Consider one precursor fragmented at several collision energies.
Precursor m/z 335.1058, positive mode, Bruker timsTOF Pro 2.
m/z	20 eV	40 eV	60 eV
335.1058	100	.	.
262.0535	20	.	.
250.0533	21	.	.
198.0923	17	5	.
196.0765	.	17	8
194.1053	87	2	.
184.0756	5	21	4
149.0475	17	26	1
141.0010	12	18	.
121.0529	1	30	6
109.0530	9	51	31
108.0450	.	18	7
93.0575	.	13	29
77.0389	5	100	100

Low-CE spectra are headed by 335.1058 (C16H19N2O4S+); high-CE spectra are headed by 77.0389 (C6H5+).
Q: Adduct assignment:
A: [M+H]+
Q: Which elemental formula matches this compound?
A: C16H18N2O4S
Q: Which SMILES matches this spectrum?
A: CCNC(=O)COc1cccc(NS(=O)(=O)c2ccccc2)c1
